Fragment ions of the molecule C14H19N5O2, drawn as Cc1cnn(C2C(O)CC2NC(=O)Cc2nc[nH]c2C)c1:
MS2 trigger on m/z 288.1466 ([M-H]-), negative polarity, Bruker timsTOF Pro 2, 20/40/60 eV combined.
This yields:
BEGIN PEAKS
- 80.0391, 7.1 <C4H4N2->
- 81.0457, 4.2 <C4H5N2->
- 93.0481, 4.0
- 95.0604, 11.3 <C5H7N2->
- 138.0676, 100.0 <C6H8N3O->
- 159.0587, 3.7
END PEAKS
